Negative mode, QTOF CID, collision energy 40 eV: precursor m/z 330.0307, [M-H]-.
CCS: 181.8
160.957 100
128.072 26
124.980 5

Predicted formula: C14H15Cl2NO4
Exercise: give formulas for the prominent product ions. 160.957 C6H3Cl2O-; 128.072 C6H10NO2-; 124.980 C6H2ClO-
What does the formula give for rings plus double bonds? 7
Candidate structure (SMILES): O=C(O)C1CCN(C(=O)COc2cc(Cl)cc(Cl)c2)CC1
